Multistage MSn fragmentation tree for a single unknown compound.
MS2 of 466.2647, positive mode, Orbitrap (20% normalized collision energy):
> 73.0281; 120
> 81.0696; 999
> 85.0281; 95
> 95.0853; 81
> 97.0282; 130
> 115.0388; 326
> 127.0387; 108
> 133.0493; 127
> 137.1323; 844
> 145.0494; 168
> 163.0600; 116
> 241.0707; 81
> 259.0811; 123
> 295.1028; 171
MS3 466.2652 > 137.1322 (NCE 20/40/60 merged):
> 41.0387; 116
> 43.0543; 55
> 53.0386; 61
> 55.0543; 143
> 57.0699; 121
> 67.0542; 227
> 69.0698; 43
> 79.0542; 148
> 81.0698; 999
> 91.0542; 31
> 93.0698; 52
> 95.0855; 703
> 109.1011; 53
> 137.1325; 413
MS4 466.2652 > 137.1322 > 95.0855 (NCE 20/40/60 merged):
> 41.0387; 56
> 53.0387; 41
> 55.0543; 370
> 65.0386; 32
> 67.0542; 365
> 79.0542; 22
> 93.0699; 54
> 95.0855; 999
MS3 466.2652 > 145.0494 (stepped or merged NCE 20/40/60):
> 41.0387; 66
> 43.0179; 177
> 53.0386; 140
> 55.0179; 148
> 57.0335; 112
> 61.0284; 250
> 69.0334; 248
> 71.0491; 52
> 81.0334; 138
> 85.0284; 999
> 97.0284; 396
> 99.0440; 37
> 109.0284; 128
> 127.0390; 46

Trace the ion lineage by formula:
C21H40NO10+ -(C11H23NO10)-> C10H17+ -(C3H6)-> C7H11+
C21H40NO10+ -(C15H31NO6)-> C6H9O4+
Q: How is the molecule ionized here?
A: [M+NH4]+
Q: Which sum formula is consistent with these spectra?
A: C21H36O10
Q: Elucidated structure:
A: C=CC(C)(CCC=C(C)C)OC1OC(COC2OCC(O)C(O)C2O)C(O)C(O)C1O
Q: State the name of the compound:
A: (R)-Linalyl beta-vicianoside
